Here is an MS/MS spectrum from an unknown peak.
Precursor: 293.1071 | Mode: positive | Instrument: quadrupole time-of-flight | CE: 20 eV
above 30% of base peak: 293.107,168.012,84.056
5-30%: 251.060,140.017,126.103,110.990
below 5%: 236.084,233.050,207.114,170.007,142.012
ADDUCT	[M+H]+
NEUTRAL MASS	292.0994
FORMULA	C13H16N4O2S
GROUPS	amide; thiophene; pyrazole
SMILES	CC(C)n1nccc1NC(=O)CNC(=O)c1cccs1
NAME	N-[1-(propan-2-yl)-1H-pyrazol-5-yl]-2-[(thiophen-2-yl)formamido]acetamide
